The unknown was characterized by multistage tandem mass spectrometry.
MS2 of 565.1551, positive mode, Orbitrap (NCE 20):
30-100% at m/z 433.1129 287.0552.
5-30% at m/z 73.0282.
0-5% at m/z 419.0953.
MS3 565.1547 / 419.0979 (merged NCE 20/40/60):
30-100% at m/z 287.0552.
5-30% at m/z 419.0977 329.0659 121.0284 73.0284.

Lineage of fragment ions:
C26H29O14+, minus C6H10O4 gives C20H19O10+
1. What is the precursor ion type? [M+H]+
2. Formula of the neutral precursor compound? C26H28O14
3. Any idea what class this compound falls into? Flavonoids / Flavonoid glycosides
4. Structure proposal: OC1C(O)COC(Oc2c(-c3ccc(O)cc3)oc3cc(OC4OC(C)C(O)C(O)C4O)cc(O)c3c2=O)C1O
5. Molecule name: Kaenpferol 3-xyloside 7-rhamnoside
